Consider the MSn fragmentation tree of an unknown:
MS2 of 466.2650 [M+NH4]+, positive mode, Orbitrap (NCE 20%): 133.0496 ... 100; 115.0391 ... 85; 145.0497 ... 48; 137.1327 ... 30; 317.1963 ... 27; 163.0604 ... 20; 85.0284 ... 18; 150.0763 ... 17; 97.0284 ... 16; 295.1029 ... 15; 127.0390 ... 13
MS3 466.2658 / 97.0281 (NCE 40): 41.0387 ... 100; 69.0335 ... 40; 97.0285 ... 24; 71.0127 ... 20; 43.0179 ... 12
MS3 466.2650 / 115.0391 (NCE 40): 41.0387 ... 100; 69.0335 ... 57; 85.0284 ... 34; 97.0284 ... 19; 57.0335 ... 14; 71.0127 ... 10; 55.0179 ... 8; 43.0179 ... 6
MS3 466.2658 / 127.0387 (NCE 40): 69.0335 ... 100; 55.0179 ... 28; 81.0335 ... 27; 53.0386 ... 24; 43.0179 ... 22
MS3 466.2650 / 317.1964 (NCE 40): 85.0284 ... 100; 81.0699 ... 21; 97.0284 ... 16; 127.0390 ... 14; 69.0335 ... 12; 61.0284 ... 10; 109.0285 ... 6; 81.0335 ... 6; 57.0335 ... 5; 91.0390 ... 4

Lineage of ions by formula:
C21H40NO10+, minus C16H35NO8 gives C5H5O2+
C21H40NO10+, minus C16H33NO7 gives C5H7O3+
C21H40NO10+, minus C15H33NO7 gives C6H7O3+
C21H40NO10+, minus C5H11NO4 gives C16H29O6+
formula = C21H36O10
class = Terpene glycosides
smiles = C12CC(CCC1COC1OC(COC3OCC(O)(CO)C3O)C(O)C(O)C1O)C2(C)C
